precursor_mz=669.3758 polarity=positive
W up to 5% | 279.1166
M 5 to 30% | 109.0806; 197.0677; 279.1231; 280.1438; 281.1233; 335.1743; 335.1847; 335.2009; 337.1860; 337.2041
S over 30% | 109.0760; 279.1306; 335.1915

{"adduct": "[2M+H]+", "formula": "C17H26N4OS", "fragments": "335.1915 C17H27N4OS+, 109.0760 C6H9N2+", "smiles": "Cc1ccc(CNC(=O)NC(C)c2cn(C(C)(C)C)nc2C)s1", "instrument": "Bruker timsTOF Pro 2", "collision_energy": "stepped 20/40/60 eV"}
